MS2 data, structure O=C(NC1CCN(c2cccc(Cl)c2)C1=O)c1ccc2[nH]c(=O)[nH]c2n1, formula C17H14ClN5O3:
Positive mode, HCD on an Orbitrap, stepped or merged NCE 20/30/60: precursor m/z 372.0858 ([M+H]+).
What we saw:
strong (>30%): 152.045 180.040 194.037 [C10H9ClNO+]
medium (5-30%): 138.011 [C7H5ClN+] 140.026 [C7H7ClN+] 166.042 [C9H9ClN+] 354.075 [C17H13ClN5O2+] 372.085 [C17H15ClN5O3+]
weak (<5%): 106.040 [C5H4N3+] 130.065 [C9H8N+] 131.073 [C9H9N+] 161.046 [C7H5N4O+] 162.030 [C7H4N3O2+] 205.072 [C9H9N4O2+] 326.080 [C16H13ClN5O+]
